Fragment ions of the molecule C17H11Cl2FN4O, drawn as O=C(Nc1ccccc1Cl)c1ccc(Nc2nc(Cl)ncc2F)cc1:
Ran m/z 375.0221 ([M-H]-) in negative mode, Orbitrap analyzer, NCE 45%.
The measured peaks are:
90.0087  4 C4N3-,
90.0340  3 C6H4N-,
110.0151  74 C4HFN3-,
126.0106  38,
166.0398  5 C10H4N3-,
186.0461  24 C10H5FN3-,
202.0161  6 C10H5ClN3-,
220.0065  3,
221.0149  29,
222.0226  100 C10H6ClFN3-,
224.0019  6,
247.0173  6,
255.9837  5,
303.0668  6 C17H8FN4O-,
319.0383  3 C17H8ClN4O-,
339.0437  53 C17H9ClFN4O-,
375.0204  34 C17H10Cl2FN4O-
